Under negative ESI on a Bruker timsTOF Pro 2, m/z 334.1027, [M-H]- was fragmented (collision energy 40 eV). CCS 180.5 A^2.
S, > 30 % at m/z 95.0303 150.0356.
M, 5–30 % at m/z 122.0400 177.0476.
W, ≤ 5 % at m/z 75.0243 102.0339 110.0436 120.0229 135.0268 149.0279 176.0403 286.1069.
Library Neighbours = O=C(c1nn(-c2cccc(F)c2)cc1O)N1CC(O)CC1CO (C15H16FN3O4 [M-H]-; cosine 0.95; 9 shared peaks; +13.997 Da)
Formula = C16H18FN3O2S
Fragments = 177.0476 C9H6FN2O-; 95.0303 C6H4F-; 75.0243 C6H3-
Smiles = CSCC1CCCN1C(=O)c1nn(-c2cccc(F)c2)cc1O
